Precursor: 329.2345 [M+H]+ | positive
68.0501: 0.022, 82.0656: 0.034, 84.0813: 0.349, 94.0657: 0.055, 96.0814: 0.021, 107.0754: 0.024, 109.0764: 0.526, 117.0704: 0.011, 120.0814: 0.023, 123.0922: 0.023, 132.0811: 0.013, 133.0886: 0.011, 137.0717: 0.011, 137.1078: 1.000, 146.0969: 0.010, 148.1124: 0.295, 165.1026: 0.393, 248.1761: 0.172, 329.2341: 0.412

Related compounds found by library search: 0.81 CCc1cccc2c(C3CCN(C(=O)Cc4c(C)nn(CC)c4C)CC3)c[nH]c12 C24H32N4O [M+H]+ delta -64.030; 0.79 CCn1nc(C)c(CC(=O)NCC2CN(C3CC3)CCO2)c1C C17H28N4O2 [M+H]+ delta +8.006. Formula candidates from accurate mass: C17H33N2O2P (-2.3 ppm), C19H28N4O (+2.8 ppm), C18H32O5 (+6.9 ppm); 13 CHNOPSFCl formulas within 10 ppm. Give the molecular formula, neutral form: C19H28N4O. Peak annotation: 165.1026 C9H13N2O+; 137.1078 C8H13N2+; 109.0764 C6H9N2+. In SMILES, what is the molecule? CCn1nc(C)c(CC(=O)N2CCCCC2c2cccn2C)c1C. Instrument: Bruker timsTOF Pro 2. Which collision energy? 20/40/60 eV combined. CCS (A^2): 184.2.
